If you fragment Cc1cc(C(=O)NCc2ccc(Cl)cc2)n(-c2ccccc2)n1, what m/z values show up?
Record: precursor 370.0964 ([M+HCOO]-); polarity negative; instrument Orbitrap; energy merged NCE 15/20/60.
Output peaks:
44.9977:19 116.0499:97 135.9952:3 138.0110:3 157.0763:14 166.0058:10 324.0906:100
